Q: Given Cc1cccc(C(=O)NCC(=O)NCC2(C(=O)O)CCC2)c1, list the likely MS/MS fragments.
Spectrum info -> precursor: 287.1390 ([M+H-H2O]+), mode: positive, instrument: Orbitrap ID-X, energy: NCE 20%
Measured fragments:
84.080:208[C5H10N+] 119.049:999[C8H7O+] 148.075:113[C9H10NO+] 149.059:26 175.087:125[C10H11N2O+] 176.071:423[C10H10NO2+] 209.109:126 237.067:39 259.144:102[C15H19N2O2+] 287.139:97[C16H19N2O3+]
